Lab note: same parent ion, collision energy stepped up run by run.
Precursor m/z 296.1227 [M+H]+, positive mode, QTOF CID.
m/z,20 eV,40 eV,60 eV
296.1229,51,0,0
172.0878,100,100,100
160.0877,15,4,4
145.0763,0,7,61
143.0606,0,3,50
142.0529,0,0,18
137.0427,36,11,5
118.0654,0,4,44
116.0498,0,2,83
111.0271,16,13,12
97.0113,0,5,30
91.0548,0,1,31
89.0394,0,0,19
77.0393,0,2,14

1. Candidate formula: C17H17N3S
2. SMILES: CC1c2ccsc2CCN1c1nc2c(cc1C#N)CCC2
